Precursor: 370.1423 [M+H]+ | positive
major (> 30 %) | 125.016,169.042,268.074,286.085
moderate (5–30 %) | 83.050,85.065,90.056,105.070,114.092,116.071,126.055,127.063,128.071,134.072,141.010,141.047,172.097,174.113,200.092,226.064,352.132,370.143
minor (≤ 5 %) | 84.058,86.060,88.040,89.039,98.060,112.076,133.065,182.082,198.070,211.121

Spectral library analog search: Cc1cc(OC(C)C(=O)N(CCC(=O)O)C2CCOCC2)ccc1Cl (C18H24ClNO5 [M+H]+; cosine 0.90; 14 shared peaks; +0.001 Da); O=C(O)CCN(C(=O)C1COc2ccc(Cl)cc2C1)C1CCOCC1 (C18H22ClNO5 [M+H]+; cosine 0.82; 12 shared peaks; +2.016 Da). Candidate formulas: C18H24ClNO5 (+2.0 ppm), C17H24NO6P (+2.4 ppm), C25H17F2N (+5.7 ppm), C21H20FNO4 (-7.1 ppm); 86 CHNOPSFCl formulas within 10 ppm. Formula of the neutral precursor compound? C18H24ClNO5. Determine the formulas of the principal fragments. 286.085 C13H17ClNO4+, 268.074 C13H15ClNO3+, 169.042 C9H10ClO+. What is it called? 3-[2-(4-chloro-2-methylphenoxy)-N-(oxan-4-yl)propanamido]propanoic acid. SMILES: Cc1cc(Cl)ccc1OC(C)C(=O)N(CCC(=O)O)C1CCOCC1. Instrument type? Bruker timsTOF Pro 2. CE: stepped 20/40/60 eV. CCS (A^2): 249.6.
